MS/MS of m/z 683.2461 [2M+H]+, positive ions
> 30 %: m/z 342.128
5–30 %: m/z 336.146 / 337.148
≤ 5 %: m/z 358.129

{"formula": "C18H19N3O2S", "instrument": "Bruker timsTOF Pro 2", "collision_energy": "20 eV", "ccs": "252.1"}
